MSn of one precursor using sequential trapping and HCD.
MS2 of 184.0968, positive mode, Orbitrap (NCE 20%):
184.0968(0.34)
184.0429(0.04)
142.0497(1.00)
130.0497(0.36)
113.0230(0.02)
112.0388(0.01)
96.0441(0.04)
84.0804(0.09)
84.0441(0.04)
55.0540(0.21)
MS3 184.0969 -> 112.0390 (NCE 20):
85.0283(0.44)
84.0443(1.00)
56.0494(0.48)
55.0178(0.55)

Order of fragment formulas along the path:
C9H14NO3+ -(C4H8O)-> C5H6NO2+
- PRECURSOR_TYPE: [M+H]+
- Predicted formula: C9H13NO3
- Please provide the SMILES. O=C(O)C1CC(=O)N(CC2CC2)C1
